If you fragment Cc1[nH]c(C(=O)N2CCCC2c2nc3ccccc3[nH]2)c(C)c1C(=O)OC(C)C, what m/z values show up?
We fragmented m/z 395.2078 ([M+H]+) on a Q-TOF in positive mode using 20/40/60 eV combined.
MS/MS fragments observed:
intense (> 30 %): [119.061,188.119]
moderate (5–30 %): [70.066,166.050,395.208]
faint (≤ 5 %): [171.092,208.097]
Collision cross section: 206.4
